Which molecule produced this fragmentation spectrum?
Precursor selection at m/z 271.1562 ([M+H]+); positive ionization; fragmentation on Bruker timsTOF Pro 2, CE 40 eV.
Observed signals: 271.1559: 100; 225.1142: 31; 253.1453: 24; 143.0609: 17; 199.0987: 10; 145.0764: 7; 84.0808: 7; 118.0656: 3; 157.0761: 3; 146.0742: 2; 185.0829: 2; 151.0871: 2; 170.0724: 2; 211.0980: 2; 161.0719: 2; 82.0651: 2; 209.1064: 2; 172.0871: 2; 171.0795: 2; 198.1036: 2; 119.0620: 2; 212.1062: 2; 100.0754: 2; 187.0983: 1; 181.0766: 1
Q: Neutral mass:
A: 270.1481
Q: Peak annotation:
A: 253.1453 C15H17N4+; 225.1142 C13H13N4+; 199.0987 C11H11N4+; 145.0764 C9H9N2+; 143.0609 C9H7N2+
Q: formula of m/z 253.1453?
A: C15H17N4+
Q: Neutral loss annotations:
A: H2O (water) to 253.1453
Q: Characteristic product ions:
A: 84.0808 = tetrahydropyridinium (piperidine type)
Q: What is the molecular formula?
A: C15H18N4O
Q: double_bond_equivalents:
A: 9
Q: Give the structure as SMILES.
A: OC1CCCN(c2cc(Nc3ccccc3)ncn2)C1
